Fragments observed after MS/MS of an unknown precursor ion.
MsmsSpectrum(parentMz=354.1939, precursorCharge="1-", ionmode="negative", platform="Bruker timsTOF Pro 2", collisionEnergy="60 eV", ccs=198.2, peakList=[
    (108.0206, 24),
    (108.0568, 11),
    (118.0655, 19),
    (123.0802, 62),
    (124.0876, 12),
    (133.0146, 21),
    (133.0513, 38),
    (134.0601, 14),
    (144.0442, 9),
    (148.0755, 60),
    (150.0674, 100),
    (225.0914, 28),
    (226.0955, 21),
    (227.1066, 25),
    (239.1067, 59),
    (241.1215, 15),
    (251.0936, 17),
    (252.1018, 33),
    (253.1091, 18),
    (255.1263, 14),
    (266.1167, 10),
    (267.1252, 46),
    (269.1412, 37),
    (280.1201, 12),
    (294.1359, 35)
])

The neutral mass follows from [M-H]- as 354.1939 + 1.0073 = 355.2012 Da.
Considering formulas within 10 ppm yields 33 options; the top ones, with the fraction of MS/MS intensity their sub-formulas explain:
C19H25N5O2 +1.0 ppm, 97%
C14H26ClN9 +3.4 ppm, 90%
C18H29NO6 +4.8 ppm, 69%
C17H24F3N5 +7.9 ppm, 100%
Equal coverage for C19H25N5O2 and C17H24F3N5 in the MS/MS; the formula we report is C19H25N5O2 (+1.0 ppm, RDBE 10).
Major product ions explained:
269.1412 C15H17N4O-, loss of C4H7NO
267.1252 C15H15N4O-, loss of C4H9NO
150.0674 C7H8N3O-, loss of C12H16N2O
148.0755 C9H10NO-, loss of C10H14N4O
133.0513 C6H5N4-, loss of C13H19NO2
Likely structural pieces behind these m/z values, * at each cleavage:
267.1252 *c1n[nH]c(*)c1NC(=O)c1ccc(CN(C)CC=C)cc1
150.0674 *c1c(C(C)C)n[nH]c1C(N)=O
148.0755 *C(=O)c1ccc(CN(*)C)cc1
Taken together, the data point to C=CCN(C)Cc1ccc(C(=O)Nc2c(C(C)C)n[nH]c2C(N)=O)cc1 (C19H25N5O2).
